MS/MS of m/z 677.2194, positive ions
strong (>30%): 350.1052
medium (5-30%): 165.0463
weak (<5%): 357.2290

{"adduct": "[2M+Na]+", "formula": "C16H17N5OS", "precursor_ion": "C32H34N10NaO2S2+", "fragments": "350.1052 C16H17N5NaOS+; 165.0463 C6H10N2NaS+", "groups": "urea, benzene ring, pyrazole, thiazole", "smiles": "N(C(=O)Nc1cnn(-c2ccccc2)c1)C(C)c1csc(C)n1", "instrument": "Bruker timsTOF Pro 2", "collision_energy": "40 eV", "ccs": "259.7"}
